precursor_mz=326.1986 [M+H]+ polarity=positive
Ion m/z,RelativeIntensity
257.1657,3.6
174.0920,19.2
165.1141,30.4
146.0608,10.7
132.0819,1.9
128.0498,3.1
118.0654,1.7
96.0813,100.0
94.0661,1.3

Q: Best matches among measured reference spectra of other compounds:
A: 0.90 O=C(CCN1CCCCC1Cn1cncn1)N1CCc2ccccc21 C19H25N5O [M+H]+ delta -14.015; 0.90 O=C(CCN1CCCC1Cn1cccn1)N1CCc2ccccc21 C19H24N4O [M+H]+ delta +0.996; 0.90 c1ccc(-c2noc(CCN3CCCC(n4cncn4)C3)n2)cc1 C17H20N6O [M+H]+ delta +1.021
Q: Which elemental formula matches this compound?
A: C18H23N5O
Q: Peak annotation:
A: 174.0920 C11H12NO+, 165.1141 C8H13N4+, 96.0813 C6H10N+
Q: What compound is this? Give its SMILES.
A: O=C(CCN1CCCC1Cn1cncn1)N1CCc2ccccc21
Q: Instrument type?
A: Bruker timsTOF Pro 2
Q: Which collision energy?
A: 40 eV
Q: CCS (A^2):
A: 176.9
